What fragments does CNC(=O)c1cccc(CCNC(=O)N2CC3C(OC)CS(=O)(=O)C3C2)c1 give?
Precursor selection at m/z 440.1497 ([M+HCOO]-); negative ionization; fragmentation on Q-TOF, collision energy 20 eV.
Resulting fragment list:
**Faint** 249.088
**Moderate** 158.028 [C6H8NO2S-],203.082 [C11H11N2O2-],440.150
**Intense** 362.118 [C17H20N3O4S-]
CCS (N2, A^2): 191.9
